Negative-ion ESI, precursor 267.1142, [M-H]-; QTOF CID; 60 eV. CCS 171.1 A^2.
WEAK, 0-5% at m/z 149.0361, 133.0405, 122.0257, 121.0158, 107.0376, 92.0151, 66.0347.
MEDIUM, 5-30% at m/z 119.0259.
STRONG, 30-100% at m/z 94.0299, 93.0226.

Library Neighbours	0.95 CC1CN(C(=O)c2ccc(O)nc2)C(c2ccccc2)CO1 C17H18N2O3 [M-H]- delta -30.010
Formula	C16H16N2O2
Fragments	119.0259 C6H3N2O-; 94.0299 C5H4NO-; 93.0226 C5H3NO-
Name	6-(3-phenylpyrrolidine-1-carbonyl)pyridin-3-ol
Smiles	O=C(c1ccc(O)cn1)N1CCC(c2ccccc2)C1
